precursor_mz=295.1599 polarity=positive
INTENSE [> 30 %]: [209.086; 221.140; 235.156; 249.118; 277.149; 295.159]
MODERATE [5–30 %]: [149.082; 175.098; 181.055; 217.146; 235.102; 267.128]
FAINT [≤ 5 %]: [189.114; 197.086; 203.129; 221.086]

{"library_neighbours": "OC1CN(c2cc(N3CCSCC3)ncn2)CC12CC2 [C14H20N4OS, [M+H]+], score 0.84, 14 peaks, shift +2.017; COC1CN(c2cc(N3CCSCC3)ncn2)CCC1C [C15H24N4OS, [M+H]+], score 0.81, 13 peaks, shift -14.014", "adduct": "[M+H]+", "neutral_mass": "294.1514", "formula": "C14H22N4OS", "smiles": "n1cnc(N2CCSCC2)cc1N1CCC(O)C(C)C1", "instrument": "Bruker timsTOF Pro 2", "collision_energy": "40 eV"}
